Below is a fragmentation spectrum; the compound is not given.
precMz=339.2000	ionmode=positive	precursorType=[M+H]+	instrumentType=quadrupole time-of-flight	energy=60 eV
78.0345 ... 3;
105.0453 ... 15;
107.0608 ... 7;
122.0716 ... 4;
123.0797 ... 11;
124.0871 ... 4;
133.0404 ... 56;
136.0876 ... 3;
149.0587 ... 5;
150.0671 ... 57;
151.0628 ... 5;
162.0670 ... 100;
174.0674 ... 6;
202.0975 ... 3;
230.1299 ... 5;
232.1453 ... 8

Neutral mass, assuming [M+H]+: 339.2000 - 1.0073 = 338.1927 Da.
formula_candidates=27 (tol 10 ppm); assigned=C17H24F2N4O; error=+2.7 ppm; rdbe=7
Fragment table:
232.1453 C13H18N3O+, loss of C4H7F2N
230.1299 C13H16N3O+, loss of C4H9F2N
174.0674 C9H8N3O+, loss of C8H17F2N
162.0670 C8H8N3O+, loss of C9H17F2N
150.0671 C7H8N3O+, loss of C10H17F2N
149.0587 C7H7N3O+, loss of C10H18F2N
133.0404 C7H5N2O+, loss of C10H20F2N2
124.0871 C6H10N3+, loss of C11H15F2NO
107.0608 C6H7N2+, loss of C11H18F2N2O
Pretty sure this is Cc1cc(NC(=O)NC2CC(F)(F)C2)cnc1N1CCCCC1C - formula checks out as C17H24F2N4O.
